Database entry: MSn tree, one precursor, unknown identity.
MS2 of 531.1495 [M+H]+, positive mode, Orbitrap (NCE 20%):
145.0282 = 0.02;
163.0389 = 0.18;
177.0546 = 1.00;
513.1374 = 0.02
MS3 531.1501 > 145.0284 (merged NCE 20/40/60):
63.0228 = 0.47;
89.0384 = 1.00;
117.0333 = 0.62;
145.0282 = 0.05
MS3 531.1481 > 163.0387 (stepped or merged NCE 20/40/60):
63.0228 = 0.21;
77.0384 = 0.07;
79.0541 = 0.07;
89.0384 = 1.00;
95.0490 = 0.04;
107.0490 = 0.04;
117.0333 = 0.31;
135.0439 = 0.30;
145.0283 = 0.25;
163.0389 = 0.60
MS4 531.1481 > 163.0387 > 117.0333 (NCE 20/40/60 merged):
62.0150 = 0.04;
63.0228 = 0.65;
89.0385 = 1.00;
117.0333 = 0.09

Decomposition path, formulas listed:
C26H27O12+ -(C17H22O10)-> C9H5O2+
C26H27O12+ -(C17H20O9)-> C9H7O3+ -(CH2O2)-> C8H5O+
- Chemical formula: C26H26O12
- What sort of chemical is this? Organooxygen compounds
- Deduced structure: COc1cc(C=CC(=O)OC2CC(O)(C(=O)O)CC(O)C2OC(=O)C=Cc2ccc(O)c(O)c2)ccc1O
- Identify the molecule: 4-Caffeoyl-5-feruloylquinic acid
